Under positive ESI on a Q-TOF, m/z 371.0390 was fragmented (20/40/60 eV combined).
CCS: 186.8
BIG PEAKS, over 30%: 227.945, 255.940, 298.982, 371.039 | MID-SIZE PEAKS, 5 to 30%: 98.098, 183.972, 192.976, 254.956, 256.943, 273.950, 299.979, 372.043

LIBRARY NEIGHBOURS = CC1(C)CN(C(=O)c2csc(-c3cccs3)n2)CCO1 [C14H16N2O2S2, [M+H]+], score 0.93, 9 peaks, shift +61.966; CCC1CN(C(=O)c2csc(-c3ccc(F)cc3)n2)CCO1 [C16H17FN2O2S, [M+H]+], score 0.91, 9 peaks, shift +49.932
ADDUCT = [M+H]+
NEUTRAL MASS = 370.0310
FORMULA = C16H16Cl2N2O2S
PRECURSOR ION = C16H17Cl2N2O2S+
FRAGMENTS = 298.982 C12H9Cl2N2OS+; 255.940 C10H4Cl2NOS+; 227.945 C9H4Cl2NS+
GROUPS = amide, benzene ring, morpholine, thiazole, aryl chloride
SMILES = CC1(C)CN(C(=O)c2csc(-c3ccc(Cl)c(Cl)c3)n2)CCO1
